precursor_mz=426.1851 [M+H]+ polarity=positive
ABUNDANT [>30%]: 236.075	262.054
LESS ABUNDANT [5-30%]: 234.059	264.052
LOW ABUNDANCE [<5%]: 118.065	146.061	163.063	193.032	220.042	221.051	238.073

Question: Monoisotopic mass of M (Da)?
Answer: 425.1773
Question: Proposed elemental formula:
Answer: C23H27N3O3S
Question: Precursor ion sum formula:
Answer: C23H28N3O3S+
Question: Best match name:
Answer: 2-(3,4-dimethoxyphenyl)-N-({4-[(dimethylamino)methyl]phenyl}methyl)-4-methyl-1,3-thiazole-5-carboxamide
Question: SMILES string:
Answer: COc1ccc(-c2nc(C)c(C(=O)NCc3ccc(CN(C)C)cc3)s2)cc1OC
Question: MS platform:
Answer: Bruker timsTOF Pro 2
Question: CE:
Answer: 40 eV
Question: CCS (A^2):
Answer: 201.2
